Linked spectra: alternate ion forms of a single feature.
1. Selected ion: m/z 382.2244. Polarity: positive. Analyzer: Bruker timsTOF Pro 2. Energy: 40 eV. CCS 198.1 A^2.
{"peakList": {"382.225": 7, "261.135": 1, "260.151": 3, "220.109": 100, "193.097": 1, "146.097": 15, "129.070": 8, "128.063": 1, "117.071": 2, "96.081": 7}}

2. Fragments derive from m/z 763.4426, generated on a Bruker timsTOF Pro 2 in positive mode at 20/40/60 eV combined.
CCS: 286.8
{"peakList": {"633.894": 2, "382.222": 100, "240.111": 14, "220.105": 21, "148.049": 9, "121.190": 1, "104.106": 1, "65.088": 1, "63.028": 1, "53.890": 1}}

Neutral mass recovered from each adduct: 381.2171 from 382.2244 as [M+H]+; 381.2177 from 763.4426 as [2M+H]+.
{"formula": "C21H27N5O2", "fragments": "from the [M+H]+ precursor, 260.151 C13H18N5O+; 220.109 C11H14N3O2+; 146.097 C10H12N+; 129.070 C10H9+; 96.081 C6H10N+", "smiles": "NC1CN(C(=O)c2cc3n(n2)CC2(CCNCC2)OC3)CC1c1ccccc1"}
